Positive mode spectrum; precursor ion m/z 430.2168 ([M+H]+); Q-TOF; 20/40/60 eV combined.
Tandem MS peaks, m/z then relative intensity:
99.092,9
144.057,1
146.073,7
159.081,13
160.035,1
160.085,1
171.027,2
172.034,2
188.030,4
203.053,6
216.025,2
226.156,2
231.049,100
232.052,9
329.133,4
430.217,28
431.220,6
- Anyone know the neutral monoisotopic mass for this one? 429.2086
- Can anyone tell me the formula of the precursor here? C23H32N3O3S+
- What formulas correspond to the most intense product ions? 329.133 C18H21N2O2S+, 231.049 C13H11O2S+, 203.053 C12H11OS+, 99.092 C5H11N2+
- Formula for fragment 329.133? C18H21N2O2S+
- Which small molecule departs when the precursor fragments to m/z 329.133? C5H11NO
- Composition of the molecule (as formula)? C23H31N3O3S
- Double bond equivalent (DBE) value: 10
- Which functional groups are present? amide, methoxy, tertiary amine, benzene ring, piperazine, thiophene
- SMILES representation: CCC(C)NC(=O)CN1CCN(C(=O)c2cc(-c3ccc(OC)cc3)c(C)s2)CC1
